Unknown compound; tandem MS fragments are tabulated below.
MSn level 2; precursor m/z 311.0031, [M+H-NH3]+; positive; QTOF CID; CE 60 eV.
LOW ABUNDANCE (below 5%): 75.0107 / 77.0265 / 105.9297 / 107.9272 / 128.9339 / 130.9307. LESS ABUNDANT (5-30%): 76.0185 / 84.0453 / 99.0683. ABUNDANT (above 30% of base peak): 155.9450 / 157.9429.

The [M+H-NH3]+ assignment implies a neutral mass of 311.0031 + 16.0193 = 327.0224 Da.
The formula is C12H14BrN3O3 (+1.6 ppm, RDBE 7).
So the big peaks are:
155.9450 C5H3BrN+, loss of C7H9NO3
99.0683 C5H9NO+, loss of C7H3BrNO2
84.0453 C4H6NO+, loss of C8H6BrNO2
76.0185 C5H2N+, loss of C7H10BrNO3
75.0107 C5HN+, loss of C7H11BrNO3
Likely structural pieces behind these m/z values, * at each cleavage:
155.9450 *c1ccc(Br)cn1
99.0683 *C1C(C)OCCN1*
84.0453 *C(C)C(*)C(N)=O
76.0185 *c1ccc(*)nc1
Top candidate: (2R,3S)-4-(5-bromopyridine-2-carbonyl)-2-methylmorpholine-3-carboxamide, C12H14BrN3O3, SMILES CC1OCCN(C(=O)c2ccc(Br)cn2)C1C(N)=O
